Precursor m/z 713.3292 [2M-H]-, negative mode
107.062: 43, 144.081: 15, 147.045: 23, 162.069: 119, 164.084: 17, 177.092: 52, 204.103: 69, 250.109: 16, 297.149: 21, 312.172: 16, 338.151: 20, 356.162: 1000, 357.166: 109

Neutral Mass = 357.1689
Formula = C19H23N3O4
Groups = carboxylic acid, methoxy, tertiary amine, benzene ring
Smiles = c1c(OC)c(OC)cc2c1C(CC(=O)O)N(Cc1nccnc1C)CC2
Instrument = Bruker timsTOF Pro 2
Collision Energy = stepped 20/40/60 eV
Ccs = 265.6
